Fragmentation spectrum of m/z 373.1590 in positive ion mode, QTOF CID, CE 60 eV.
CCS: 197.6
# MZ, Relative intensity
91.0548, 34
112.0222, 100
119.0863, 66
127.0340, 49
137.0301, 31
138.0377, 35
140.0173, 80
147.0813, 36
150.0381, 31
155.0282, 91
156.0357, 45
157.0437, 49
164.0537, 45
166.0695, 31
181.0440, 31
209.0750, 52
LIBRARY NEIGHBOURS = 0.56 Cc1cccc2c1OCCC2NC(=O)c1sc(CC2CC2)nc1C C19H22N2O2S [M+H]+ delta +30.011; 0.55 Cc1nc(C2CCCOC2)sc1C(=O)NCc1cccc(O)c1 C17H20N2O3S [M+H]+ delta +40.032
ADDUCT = [M+H]+
NEUTRAL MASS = 372.1508
CANDIDATE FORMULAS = C20H22ClFN4 (+0.1 ppm), C20H24N2O3S (+2.6 ppm), C14H26F2N2O5S (-3.6 ppm), C13H27ClFN4O3P (+6.4 ppm); 93 CHNOPSFCl formulas within 10 ppm
FORMULA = C20H24N2O3S
DIAGNOSTIC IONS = 91.0548 = benzyl/tropylium
SMILES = Cc1cccc2c1OCCC2NC(=O)c1sc(C2CCCOC2)nc1C
